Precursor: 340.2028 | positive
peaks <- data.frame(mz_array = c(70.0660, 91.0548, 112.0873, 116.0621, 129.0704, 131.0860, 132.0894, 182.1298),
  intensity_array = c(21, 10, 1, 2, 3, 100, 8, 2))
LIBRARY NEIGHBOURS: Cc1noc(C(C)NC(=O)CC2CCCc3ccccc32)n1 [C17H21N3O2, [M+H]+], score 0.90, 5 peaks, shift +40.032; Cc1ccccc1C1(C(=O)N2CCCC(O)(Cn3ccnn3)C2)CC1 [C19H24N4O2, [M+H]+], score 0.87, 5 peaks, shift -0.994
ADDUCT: [M+H]+
FORMULA: C20H25N3O2
FRAGMENTS: 131.0860 C10H11+; 91.0548 C7H7+; 70.0660 C4H8N+
DIAGNOSTIC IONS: 91.0548 = benzyl/tropylium; 70.0660 = pyrrolinium (proline/pyrrolidine immonium)
RDBE: 10
SMILES: CC(C)c1nc(C2CCCN2C(=O)C2CCCc3ccccc32)no1
INSTRUMENT: Bruker timsTOF Pro 2
COLLISION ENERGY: 40 eV
CCS: 181.0
